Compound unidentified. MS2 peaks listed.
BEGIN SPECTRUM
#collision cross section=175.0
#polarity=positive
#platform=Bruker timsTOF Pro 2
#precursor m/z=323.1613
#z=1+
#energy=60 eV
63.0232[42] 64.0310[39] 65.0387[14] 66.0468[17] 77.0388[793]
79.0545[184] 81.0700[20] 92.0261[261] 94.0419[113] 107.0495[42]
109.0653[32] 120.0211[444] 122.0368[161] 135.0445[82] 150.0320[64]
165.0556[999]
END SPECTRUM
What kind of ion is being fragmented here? [M+H]+. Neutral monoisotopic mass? 322.1529. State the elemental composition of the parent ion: C16H23N2O5+. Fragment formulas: 165.0556 C9H9O3+; 120.0211 C7H4O2+; 92.0261 C6H4O+; 79.0545 C6H7+; 77.0388 C6H5+. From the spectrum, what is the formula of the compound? C16H22N2O5. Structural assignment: COCC1(C(N)=O)CCCN1Cc1cc(OC)c2c(c1)OCO2.
